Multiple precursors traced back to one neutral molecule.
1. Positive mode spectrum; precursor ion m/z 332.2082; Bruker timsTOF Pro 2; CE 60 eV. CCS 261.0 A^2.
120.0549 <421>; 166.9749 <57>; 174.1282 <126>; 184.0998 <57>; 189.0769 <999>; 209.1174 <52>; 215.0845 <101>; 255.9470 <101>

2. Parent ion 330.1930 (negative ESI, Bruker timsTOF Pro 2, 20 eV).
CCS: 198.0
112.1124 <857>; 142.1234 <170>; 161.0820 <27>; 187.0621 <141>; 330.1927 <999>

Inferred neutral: 331.2009 from 332.2082 as [M+H]+; 331.2003 from 330.1930 as [M-H]-
Q: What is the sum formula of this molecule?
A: C17H25N5O2
Q: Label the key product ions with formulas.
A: from the [M-H]- precursor, 187.0621 C9H7N4O-; 142.1234 C8H16NO-; 112.1124 C7H14N-
Q: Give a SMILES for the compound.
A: Cc1nn(C)c2ncc(NC(=O)N3CCCOC(C(C)C)C3)cc12
Q: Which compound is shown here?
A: N-{1,3-dimethyl-1H-pyrazolo[3,4-b]pyridin-5-yl}-2-(propan-2-yl)-1,4-oxazepane-4-carboxamide
